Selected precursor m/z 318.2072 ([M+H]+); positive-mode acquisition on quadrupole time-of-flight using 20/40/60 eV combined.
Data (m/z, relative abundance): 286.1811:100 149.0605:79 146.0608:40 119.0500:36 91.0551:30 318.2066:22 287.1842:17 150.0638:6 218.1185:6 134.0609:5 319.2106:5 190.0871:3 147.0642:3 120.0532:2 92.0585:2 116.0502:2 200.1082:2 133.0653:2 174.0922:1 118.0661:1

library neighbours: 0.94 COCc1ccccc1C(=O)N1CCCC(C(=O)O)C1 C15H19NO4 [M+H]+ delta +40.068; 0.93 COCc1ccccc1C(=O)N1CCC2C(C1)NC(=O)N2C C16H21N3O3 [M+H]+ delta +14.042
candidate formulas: C19H27NO3 (+2.6 ppm), C17H29F2NS (+3.3 ppm), C14H28ClN5O (+5.3 ppm); 12 CHNOPSFCl formulas within 10 ppm
formula: C19H27NO3
precursor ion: C19H28NO3+
fragments: 286.1811 C18H24NO2+, 218.1185 C13H16NO2+, 190.0871 C11H12NO2+, 149.0605 C9H9O2+, 146.0608 C9H8NO+, 134.0609 C8H8NO+, 119.0500 C8H7O+, 91.0551 C7H7+
neutral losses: CH4O (methanol) to 286.1811
smiles: COCc1ccccc1C(=O)N1CCC(OC2CCCC2)CC1
